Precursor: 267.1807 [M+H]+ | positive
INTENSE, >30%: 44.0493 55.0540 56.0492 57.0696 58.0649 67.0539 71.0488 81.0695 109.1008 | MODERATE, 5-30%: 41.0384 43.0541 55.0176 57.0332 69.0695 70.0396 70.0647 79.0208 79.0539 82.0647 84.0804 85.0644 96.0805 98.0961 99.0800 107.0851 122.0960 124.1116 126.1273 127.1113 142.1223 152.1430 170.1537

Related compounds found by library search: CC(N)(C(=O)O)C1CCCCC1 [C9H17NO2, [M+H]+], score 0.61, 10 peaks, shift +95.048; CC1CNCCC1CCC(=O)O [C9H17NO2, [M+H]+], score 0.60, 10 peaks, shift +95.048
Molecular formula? C13H22N4O2
Fragment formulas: 109.1008 C8H13+, 81.0695 C6H9+, 71.0488 C4H7O+, 67.0539 C5H7+, 58.0649 C3H8N+, 57.0696 C4H9+, 56.0492 C3H6N+, 55.0540 C4H7+
Key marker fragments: 57.0696 = butyl cation
SMILES: c1ncn(C(C)C(=O)N2CCCC2(CO)CCC)n1
MS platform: Orbitrap ID-X
Which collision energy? NCE 60
